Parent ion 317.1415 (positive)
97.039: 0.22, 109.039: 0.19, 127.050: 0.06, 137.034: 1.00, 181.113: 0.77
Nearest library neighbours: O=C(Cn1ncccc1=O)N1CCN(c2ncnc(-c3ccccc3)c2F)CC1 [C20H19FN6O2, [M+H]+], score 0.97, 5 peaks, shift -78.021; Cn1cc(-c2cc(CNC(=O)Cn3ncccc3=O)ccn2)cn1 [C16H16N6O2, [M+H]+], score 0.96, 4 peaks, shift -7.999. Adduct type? [M+H]+. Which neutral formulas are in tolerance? C9H17FN10S (-0.1 ppm), C16H17FN4O2 (+2.1 ppm), C12H22F2O7 (+2.7 ppm), C15H22ClFN2O2 (-3.7 ppm); 22 CHNOPSFCl formulas within 5 ppm. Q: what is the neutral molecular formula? C16H17FN4O2. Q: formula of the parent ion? C16H18FN4O2+. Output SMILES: O=C(Cn1ncccc1=O)N1CCN(c2ccc(F)cc2)CC1. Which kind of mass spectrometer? Orbitrap ID-X. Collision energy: NCE 30%.
